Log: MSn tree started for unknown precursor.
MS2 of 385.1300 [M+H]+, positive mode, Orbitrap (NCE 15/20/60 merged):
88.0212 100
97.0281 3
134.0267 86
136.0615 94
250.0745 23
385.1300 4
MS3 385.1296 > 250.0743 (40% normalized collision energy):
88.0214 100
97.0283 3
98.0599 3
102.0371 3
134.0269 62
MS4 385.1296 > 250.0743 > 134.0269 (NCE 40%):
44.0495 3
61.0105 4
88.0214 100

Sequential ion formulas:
C14H21N6O5S+ -(C5H5N5)-> C9H16NO5S+ -(C5H8O3)-> C4H8NO2S+
Formula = C14H20N6O5S
Class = 5-deoxyribonucleosides / 5-deoxy-5-thionucleosides
Smiles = Nc1ncnc2c1ncn2C1OC(CSCCC(N)C(=O)O)C(O)C1O
Name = S-adenosylhomocysteine
